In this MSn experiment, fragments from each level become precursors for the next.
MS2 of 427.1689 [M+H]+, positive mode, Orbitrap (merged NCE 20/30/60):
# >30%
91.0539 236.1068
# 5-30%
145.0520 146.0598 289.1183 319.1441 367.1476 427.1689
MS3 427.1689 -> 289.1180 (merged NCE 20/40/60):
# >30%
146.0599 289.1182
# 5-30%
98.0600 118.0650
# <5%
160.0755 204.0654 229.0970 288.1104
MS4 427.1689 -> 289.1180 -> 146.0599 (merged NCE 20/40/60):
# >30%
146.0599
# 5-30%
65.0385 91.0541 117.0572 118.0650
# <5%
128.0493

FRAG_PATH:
C23H27N2O4S+ -(C8H10S)-> C15H17N2O4+ -(C6H9NO3)-> C9H8NO+
Molecular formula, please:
C23H26N2O4S
What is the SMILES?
COC(=O)C(CCSC)NC(=O)Cn1ccc2cc(OCc3ccccc3)ccc21
